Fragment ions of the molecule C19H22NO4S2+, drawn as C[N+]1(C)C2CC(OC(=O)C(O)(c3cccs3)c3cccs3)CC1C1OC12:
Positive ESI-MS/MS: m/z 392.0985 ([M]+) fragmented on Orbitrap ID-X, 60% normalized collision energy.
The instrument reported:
79.0539 0.10 = C6H7+
81.0331 0.11 = C5H5O+
81.0695 0.08 = C6H9+
84.0804 0.19 = C5H10N+
91.0539 0.08 = C7H7+
94.0648 0.13 = C6H8N+
152.1066 0.87 = C9H14NO+
170.1173 1.00 = C9H16NO2+
